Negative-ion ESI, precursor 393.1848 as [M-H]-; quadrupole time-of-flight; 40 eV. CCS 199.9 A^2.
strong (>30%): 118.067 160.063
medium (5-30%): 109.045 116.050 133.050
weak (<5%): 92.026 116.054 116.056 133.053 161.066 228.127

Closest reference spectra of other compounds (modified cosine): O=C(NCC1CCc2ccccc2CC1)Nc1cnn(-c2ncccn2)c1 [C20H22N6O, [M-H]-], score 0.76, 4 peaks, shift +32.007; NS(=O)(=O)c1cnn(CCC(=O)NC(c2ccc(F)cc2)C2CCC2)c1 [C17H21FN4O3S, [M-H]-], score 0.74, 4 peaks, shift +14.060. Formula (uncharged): C21H23FN6O. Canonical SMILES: c1ccnn1-c1cncc(N2CCC(C(=O)NCCc3ccccc3F)CC2)n1. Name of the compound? N-[2-(2-fluorophenyl)ethyl]-1-[6-(1H-pyrazol-1-yl)pyrazin-2-yl]piperidine-4-carboxamide.
